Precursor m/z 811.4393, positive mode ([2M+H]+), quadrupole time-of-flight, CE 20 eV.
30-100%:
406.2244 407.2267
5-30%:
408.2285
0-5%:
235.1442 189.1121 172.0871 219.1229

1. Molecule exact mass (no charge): 405.2165
2. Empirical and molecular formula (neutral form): C23H27N5O2
3. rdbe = 13
4. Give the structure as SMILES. CC(NC(=O)CNC(=O)c1ccc(C(C)(C)C)cc1)c1ccc(-n2cncn2)cc1
